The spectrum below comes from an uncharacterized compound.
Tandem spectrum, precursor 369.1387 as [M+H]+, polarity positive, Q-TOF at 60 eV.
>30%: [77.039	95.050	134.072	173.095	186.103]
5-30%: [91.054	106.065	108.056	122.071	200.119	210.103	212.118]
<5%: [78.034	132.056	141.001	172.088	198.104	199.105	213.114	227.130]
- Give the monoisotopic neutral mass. 368.1307
- Elemental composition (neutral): C19H20N4O2S
- Which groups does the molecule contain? sulfonamide; benzene ring
- Structure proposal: O=S(=O)(NC1CCc2nnc(Cc3ccccc3)n2C1)c1ccccc1
- Record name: N-{3-benzyl-5H,6H,7H,8H-[1,2,4]triazolo[4,3-a]pyridin-6-yl}benzenesulfonamide
